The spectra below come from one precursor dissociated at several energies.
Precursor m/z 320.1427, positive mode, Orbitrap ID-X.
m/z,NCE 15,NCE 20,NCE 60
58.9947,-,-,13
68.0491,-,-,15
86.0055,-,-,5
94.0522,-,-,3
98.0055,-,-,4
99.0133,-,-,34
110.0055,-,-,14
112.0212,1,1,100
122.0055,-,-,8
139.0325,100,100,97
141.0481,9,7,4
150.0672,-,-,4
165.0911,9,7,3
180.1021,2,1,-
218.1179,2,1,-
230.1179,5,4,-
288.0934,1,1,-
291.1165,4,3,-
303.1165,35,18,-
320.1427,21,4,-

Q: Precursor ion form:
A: [M+H]+
Q: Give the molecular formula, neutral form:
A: C16H21N3O2S
Q: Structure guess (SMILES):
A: COc1ccc(CCNCc2cnc(SC)nc2)cc1OC
